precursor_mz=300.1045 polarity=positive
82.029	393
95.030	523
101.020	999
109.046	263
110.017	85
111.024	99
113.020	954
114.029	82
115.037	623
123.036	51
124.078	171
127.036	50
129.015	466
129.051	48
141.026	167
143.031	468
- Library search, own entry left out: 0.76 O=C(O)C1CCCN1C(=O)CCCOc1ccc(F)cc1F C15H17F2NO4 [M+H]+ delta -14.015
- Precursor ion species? [M+H]+
- What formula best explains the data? C14H15F2NO4
- Assign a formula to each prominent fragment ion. 143.031 C7H5F2O+, 129.015 C6H3F2O+, 115.037 C6H5F2+, 113.020 C6H3F2+, 101.020 C5H3F2+
- Structure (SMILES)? O=C(CCCOc1ccc(F)cc1F)NC1(C(=O)O)CC1
- Instrument: Bruker timsTOF Pro 2
- CE: 60 eV
- CCS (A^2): 165.8
